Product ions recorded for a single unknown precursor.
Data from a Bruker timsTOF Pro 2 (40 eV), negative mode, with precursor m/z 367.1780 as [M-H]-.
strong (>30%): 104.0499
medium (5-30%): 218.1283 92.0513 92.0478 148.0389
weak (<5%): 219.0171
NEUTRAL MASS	368.1848
PRECURSOR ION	C20H23N4O3-
FORMULA	C20H24N4O3
SMILES	O=C(NC(Cc1ccncc1)C(=O)O)c1ccc(N2CCCCCC2)nc1
